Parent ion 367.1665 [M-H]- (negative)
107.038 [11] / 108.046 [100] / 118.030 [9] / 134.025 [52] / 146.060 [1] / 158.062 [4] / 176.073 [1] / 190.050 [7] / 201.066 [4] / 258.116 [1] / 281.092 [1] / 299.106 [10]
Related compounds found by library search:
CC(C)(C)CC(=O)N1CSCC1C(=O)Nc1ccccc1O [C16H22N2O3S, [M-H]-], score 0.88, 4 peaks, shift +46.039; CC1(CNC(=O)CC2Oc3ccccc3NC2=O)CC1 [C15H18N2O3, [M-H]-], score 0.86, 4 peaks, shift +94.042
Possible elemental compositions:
C21H24N2O4 (+0.5 ppm), C17H31F2O2PS (-3.4 ppm), C15H33N2O2PS2 (+4.5 ppm), C14H26F6N2S (+4.6 ppm), C11H25ClF4N6O (+6.3 ppm); 67 CHNOPSFCl formulas within 10 ppm
Formula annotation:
C21H24N2O4
Main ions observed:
299.106 C16H15N2O4-; 190.050 C10H8NO3-; 158.062 C10H8NO-; 134.025 C7H4NO2-; 118.030 C7H4NO-; 108.046 C6H6NO-; 107.038 C6H5NO-
Identify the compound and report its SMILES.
O=C(Nc1ccccc1OC1CCCC1)C1CC(=O)N(Cc2ccco2)C1
Instrument:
Bruker timsTOF Pro 2
Collision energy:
40 eV
CCS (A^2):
191.6
